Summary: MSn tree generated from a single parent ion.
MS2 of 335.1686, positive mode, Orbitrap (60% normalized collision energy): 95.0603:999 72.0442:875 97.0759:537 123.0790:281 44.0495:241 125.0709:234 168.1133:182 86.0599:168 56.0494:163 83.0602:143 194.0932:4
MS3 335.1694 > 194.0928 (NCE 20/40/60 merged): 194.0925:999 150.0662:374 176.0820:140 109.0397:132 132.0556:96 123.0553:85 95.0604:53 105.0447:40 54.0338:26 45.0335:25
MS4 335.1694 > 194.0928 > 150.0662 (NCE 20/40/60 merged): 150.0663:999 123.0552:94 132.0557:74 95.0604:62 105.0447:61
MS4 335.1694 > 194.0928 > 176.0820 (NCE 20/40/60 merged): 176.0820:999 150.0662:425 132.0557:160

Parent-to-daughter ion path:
C14H22F3N4O2+ -(C5H10F3N)-> C9H12N3O2+ -(C2H4O)-> C7H8N3O+
C14H22F3N4O2+ -(C5H10F3N)-> C9H12N3O2+ -(H2O)-> C9H10N3O+
ADDUCT: [M+H]+
FORMULA: C14H21F3N4O2
SMILES: CC(C)C(NC(=O)N1CCOC(c2ccnn2C)C1)C(F)(F)F
